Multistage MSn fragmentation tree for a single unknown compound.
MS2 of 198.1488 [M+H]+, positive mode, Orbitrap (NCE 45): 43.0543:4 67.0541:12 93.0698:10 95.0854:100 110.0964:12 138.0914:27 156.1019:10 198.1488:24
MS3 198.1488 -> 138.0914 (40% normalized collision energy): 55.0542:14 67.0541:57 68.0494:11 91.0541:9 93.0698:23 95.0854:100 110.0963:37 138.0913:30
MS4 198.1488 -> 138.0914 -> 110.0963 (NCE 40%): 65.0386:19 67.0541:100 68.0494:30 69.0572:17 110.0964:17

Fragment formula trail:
C11H20NO2+ -(C3H8O)-> C8H12NO+ -(CO)-> C7H12N+
{"formula": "C11H19NO2", "smiles": "CC(C)N1C2CCC1CC(C(=O)O)C2"}
